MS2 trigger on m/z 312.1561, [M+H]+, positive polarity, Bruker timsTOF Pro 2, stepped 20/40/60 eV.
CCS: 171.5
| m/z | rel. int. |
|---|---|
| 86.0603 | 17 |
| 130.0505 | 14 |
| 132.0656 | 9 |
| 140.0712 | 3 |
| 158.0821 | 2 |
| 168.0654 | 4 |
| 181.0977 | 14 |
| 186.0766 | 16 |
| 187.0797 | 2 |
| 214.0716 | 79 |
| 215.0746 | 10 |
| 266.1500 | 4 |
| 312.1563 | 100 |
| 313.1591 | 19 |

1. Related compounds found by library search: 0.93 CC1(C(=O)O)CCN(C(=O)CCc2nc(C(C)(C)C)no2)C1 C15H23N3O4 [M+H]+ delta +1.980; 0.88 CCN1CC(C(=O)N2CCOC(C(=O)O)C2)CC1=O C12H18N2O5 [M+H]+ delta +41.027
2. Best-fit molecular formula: C14H21N3O5
3. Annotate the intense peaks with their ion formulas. 186.0766 C8H12NO4+, 181.0977 C9H13N2O2+, 132.0656 C5H10NO3+, 130.0505 C5H8NO3+, 86.0603 C4H8NO+
4. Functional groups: carboxylic acid; amide; morpholine
5. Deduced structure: CC(C)(C)c1noc(CCC(=O)N2CCOC(C(=O)O)C2)n1
